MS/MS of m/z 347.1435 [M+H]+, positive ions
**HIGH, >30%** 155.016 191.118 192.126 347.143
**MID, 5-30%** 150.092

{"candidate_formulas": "C13H25F3N2OS2 (+0.5 ppm), C8H18ClF3N10 (+1.6 ppm), C18H22N2O3S (+3.2 ppm), C17H25Cl2FN2 (-4.8 ppm); 77 CHNOPSFCl formulas within 10 ppm", "formula": "C18H22N2O3S", "smiles": "COc1ccccc1N1CCN(Cc2cc(C(=O)O)sc2C)CC1", "instrument": "Bruker timsTOF Pro 2", "collision_energy": "20 eV", "ccs": "188.3"}
